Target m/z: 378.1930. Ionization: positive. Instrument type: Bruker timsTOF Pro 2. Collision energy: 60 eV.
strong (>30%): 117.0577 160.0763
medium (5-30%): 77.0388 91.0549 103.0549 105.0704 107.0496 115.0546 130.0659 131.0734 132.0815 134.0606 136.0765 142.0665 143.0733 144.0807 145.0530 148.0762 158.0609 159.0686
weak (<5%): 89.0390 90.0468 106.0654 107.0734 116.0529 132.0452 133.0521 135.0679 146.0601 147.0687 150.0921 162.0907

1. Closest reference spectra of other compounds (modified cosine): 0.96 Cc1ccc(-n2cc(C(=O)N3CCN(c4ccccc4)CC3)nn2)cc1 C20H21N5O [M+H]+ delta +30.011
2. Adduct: [M+H]+
3. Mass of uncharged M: 377.1852
4. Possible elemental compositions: C10H28FN7O5S (+0.2 ppm), C21H23N5O2 (+1.5 ppm), C18H24FN5O3 (-1.6 ppm), C13H30ClF2N5OS (+7.8 ppm), C10H29ClFN9OS (-8.2 ppm); 61 CHNOPSFCl formulas within 10 ppm
5. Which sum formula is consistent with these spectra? C21H23N5O2
6. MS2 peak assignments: 160.0763 C10H10NO+, 158.0609 C10H8NO+, 130.0659 C9H8N+, 117.0577 C8H7N+, 91.0549 C7H7+
7. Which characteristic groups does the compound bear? amide; methoxy; aniline nitrogen; benzene ring; piperazine
8. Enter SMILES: COc1cccc(N2CCN(C(=O)c3cn(-c4ccc(C)cc4)nn3)CC2)c1
